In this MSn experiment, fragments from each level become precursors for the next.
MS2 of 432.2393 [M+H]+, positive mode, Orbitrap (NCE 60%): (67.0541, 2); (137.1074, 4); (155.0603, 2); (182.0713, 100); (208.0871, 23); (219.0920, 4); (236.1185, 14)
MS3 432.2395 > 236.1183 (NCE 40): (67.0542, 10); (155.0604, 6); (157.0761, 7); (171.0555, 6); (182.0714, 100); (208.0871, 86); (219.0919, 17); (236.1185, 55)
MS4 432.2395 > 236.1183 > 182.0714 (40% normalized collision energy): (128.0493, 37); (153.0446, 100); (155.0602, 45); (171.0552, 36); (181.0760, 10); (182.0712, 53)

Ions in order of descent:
C25H30N5O2+ -(C10H16N2O2)-> C15H14N3+ -(C4H6)-> C11H8N3+
FORMULA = C25H29N5O2
SMILES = CC(=O)N1CCN(CC#CCOC2CCN(c3nc4ccccc4cc3C#N)CC2)CC1
